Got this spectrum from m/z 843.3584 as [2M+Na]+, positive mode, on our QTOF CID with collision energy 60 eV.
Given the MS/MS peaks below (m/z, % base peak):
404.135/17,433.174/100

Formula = C23H26N2O5
Precursor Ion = C46H52N4NaO10+
Rdbe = 12
